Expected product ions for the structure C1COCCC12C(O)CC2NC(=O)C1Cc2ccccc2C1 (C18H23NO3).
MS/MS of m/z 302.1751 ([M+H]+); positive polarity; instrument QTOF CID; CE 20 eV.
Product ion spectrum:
m/z 93.0705[3]; 95.0860[3]; 96.0819[3]; 97.0652[2]; 105.0705[4]; 117.0702[64]; 122.0970[5]; 123.0809[15]; 140.1073[100]; 141.0913[2]; 145.0653[13]; 158.1179[18]; 162.0917[17]; 254.1542[4]; 284.1650[27]; 302.1756[94].
